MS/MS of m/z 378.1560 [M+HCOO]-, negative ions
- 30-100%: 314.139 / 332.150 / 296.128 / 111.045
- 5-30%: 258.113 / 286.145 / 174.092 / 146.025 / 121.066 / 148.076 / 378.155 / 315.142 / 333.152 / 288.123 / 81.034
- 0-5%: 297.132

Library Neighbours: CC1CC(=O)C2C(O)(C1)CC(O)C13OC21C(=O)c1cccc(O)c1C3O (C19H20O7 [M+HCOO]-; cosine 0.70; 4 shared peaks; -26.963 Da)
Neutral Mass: 333.1576
Candidate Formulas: C18H23NO5 (+0.5 ppm), C19H27NS2 (-2.1 ppm), C19H19N5O (-3.5 ppm), C19H24FNOS (+4.6 ppm), C14H24F5NS (+8.5 ppm); 39 CHNOPSFCl formulas within 10 ppm
Formula: C18H23NO5
Precursor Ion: C19H24NO7-
Fragments: 332.150 C18H22NO5-; 314.139 C18H20NO4-; 296.128 C18H18NO3-; 286.145 C17H20NO3-; 258.113 C15H16NO3-; 174.092 C11H12NO-; 146.025 C8H4NO2-; 111.045 C6H7O2-
Smiles: CCc1cccc2c1OCCC2NC(=O)C1=CC(O)C(O)C(O)C1
Instrument: Bruker timsTOF Pro 2
Collision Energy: 20/40/60 eV combined
Ccs: 190.7
